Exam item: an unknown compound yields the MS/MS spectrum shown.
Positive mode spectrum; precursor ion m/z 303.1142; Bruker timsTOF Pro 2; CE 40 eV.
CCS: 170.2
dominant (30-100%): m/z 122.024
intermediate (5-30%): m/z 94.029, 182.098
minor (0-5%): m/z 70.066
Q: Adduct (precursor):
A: [M+H]+
Q: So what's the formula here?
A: C16H15FN2O3
Q: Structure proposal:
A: O=C(c1cccnc1O)N1CCC(Oc2cccc(F)c2)C1
